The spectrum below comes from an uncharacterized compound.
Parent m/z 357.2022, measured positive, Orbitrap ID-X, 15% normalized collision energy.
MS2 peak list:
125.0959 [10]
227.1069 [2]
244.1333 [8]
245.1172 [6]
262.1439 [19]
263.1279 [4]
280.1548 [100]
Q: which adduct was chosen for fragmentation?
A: [M+NH4]+
Q: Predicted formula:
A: C17H25NO6
Q: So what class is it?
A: Piperidines / Piperidinones
Q: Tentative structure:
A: CC(=O)OC1(C)CC(C)C(=O)C(C(O)CC2CC(=O)NC(=O)C2)C1
Q: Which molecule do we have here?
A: Acetoxycycloheximide
Q: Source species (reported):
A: Streptomyces pulveraceus
